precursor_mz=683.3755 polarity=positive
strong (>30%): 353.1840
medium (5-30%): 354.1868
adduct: [2M+Na]+
formula: C19H26N2O3
fragments: 353.1840 C19H26N2NaO3+
instrument: Bruker timsTOF Pro 2
collision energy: stepped 20/40/60 eV
ccs: 253.1
